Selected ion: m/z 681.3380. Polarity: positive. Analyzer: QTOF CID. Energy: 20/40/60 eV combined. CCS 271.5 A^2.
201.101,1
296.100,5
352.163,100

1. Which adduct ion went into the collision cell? [2M+Na]+
2. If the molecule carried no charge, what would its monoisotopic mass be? 329.1739
3. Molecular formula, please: C18H23N3O3
4. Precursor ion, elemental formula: C36H46N6NaO6+
5. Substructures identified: amide, benzene ring
6. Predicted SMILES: CCC(C)c1cc(C(=O)NCCNC(=O)c2cccc(C)c2)on1
7. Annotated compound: N-(2-{[3-(butan-2-yl)-1,2-oxazol-5-yl]formamido}ethyl)-3-methylbenzamide
